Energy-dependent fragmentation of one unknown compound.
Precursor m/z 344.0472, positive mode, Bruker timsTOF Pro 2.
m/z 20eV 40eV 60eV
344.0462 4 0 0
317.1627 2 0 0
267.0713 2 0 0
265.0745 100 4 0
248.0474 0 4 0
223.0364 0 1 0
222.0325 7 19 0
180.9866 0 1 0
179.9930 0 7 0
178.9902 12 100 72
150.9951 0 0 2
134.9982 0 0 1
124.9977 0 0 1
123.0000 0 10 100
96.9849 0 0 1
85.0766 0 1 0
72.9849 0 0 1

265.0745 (C13H14ClN2O2+) is most intense at low collision energy but is overtaken by 123.0000 (C7H4Cl+) at high collision energy.
Question: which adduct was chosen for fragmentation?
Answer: [M+H]+
Question: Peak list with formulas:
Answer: 265.0745 C13H14ClN2O2+; 178.9902 C9H4ClO2+; 123.0000 C7H4Cl+
Question: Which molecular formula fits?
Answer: C13H14ClN3O4S
Question: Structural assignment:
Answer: NS(=O)(=O)N1CCN(C(=O)c2cc3cc(Cl)ccc3o2)CC1
Question: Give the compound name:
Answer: 4-(5-chloro-1-benzofuran-2-carbonyl)piperazine-1-sulfonamide
